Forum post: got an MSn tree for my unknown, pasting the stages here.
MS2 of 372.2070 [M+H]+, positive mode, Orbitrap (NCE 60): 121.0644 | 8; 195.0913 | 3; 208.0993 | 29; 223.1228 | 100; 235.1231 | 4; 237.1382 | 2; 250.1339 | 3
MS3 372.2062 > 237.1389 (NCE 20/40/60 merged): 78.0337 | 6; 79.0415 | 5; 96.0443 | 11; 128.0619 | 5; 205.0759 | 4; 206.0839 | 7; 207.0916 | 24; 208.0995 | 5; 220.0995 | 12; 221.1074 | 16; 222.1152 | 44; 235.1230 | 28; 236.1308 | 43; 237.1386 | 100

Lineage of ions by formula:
C24H26N3O+ -(C8H9NO)-> C16H17N2+
Which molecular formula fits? C24H25N3O
Assigned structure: CCc1ccc(-c2nc3ccccn3c2CNCc2ccc(OC)cc2)cc1
Title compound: {[2-(4-ETHYLPHENYL)IMIDAZO[1,2-A]PYRIDIN-3-YL]METHYL}[(4-METHOXYPHENYL)METHYL]AMINE
